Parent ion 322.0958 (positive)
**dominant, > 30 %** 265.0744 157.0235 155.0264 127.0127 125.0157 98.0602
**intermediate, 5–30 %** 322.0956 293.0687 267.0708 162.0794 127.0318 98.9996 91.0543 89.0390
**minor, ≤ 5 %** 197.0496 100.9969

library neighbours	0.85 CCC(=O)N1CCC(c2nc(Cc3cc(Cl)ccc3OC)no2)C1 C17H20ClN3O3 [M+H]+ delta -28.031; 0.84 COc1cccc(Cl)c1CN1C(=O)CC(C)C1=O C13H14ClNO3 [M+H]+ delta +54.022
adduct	[M+H]+
formula	C15H16ClN3O3
diagnostic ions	125.0157 = chlorobenzyl; 91.0543 = benzyl/tropylium
smiles	COc1ccc(Cl)cc1Cc1noc(C2(C)CNC(=O)C2)n1
instrument	Bruker timsTOF Pro 2
collision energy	20/40/60 eV combined
ccs	170.6
